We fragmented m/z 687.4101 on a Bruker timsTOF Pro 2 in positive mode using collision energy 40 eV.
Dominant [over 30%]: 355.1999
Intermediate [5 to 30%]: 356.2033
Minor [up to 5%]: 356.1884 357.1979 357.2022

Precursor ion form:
[2M+Na]+
Molecular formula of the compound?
C19H28N2O3
Annotated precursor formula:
C38H56N4NaO6+
